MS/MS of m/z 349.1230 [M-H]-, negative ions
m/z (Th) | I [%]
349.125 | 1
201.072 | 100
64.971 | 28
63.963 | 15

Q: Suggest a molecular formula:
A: C17H22N2O4S
Q: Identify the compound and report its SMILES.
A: Cc1cc(C(=O)O)cc(S(=O)(=O)N2CCC(N3CC=CC3)C2)c1C
Q: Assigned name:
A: 3-{[3-(2,5-dihydro-1H-pyrrol-1-yl)pyrrolidin-1-yl]sulfonyl}-4,5-dimethylbenzoic acid
Q: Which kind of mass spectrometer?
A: Bruker timsTOF Pro 2
Q: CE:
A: 40 eV
Q: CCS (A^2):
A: 183.3
